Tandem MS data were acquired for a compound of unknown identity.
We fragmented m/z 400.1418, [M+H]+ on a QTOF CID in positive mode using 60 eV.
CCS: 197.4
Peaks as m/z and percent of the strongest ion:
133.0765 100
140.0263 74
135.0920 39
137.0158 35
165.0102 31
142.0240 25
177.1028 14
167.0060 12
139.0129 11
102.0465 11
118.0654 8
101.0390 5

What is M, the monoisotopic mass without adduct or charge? 399.1350. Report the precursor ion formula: C21H23ClN3O3+. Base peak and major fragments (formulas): 140.0263 C7H7ClN+; 135.0920 C8H11N2+; 133.0765 C8H9N2+. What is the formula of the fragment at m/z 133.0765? C8H9N2+. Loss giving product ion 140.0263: C14H16N2O3. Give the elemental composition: C21H22ClN3O3. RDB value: 12. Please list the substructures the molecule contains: amide, benzene ring, aryl chloride. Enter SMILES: CC(=O)NC(CC(=O)Nc1ccc2c(c1)CCN2C(C)=O)c1ccc(Cl)cc1.
